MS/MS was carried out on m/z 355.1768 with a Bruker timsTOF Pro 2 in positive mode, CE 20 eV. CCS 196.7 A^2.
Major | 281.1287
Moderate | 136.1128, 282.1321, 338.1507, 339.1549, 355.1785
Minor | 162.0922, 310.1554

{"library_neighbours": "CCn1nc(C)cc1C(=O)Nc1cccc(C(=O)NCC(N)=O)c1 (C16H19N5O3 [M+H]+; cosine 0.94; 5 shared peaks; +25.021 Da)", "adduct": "[M+H]+", "candidate_formulas": "C10H24FN8O3P (+0.6 ppm), C19H22N4O3 (+0.9 ppm), C11H23F5N4O3 (+1.4 ppm), C16H29ClF2N2S (-3.6 ppm); 54 CHNOPSFCl formulas within 10 ppm", "formula": "C19H22N4O3", "precursor_ion": "C19H23N4O3+", "neutral_losses": "H3N (ammonia) to 338.1507", "smiles": "c1ccc(NC(=O)c2cc(C)n(C3CC3)c2C)cc1C(=O)NCC(N)=O"}
